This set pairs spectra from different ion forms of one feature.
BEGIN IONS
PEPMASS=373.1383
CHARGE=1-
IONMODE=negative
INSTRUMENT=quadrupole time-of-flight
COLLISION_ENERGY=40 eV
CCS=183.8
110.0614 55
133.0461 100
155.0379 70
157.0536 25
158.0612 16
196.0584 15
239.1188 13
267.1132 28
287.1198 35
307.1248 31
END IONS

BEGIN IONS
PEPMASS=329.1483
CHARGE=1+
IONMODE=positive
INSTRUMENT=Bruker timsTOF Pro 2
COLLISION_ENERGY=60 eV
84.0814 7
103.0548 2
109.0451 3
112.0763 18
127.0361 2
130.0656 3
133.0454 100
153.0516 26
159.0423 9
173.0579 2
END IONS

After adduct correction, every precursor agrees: 328.1401 from 373.1383 as [M+HCOO]-; 328.1410 from 329.1483 as [M+H]+.
Question: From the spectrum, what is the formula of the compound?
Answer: C16H19F3N2O2
Question: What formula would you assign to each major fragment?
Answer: from the [M+HCOO]- precursor, 307.1248 C16H17F2N2O2-, 287.1198 C16H16FN2O2-, 267.1132 C16H15N2O2-, 133.0461 C9H6F-, 110.0614 C6H8NO-
Question: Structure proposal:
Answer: CC1NC(=O)CCC1NC(=O)CCc1ccccc1C(F)(F)F
Question: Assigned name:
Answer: N-(2-methyl-6-oxopiperidin-3-yl)-3-[2-(trifluoromethyl)phenyl]propanamide
